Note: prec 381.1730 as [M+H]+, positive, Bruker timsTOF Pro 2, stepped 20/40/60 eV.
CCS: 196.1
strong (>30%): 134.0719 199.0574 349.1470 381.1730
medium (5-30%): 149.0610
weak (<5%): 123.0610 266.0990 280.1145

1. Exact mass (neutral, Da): 380.1660
2. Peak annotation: 349.1470 C17H19F2N4O2+; 199.0574 C10H9F2O2+; 123.0610 C8H8F+
3. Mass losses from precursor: CH4O (methanol) to 349.1470
4. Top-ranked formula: C18H22F2N4O3
5. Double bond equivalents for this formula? 9
6. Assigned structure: COCc1nc2n(n1)CC(NC(=O)c1cc(C)c(OC(F)F)c(C)c1)CC2
